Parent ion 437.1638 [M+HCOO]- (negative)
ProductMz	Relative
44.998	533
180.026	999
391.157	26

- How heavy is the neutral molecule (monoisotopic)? 392.1660
- Elemental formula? C19H22F2N4O3
- IHD? 10
- Give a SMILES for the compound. c1cc(-c2cc(CNC(=O)N3CCN(C(=O)C(C)C)CC3)no2)c(F)cc1F
- Which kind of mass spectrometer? Orbitrap ID-X
- Energy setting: 20% (normalized)
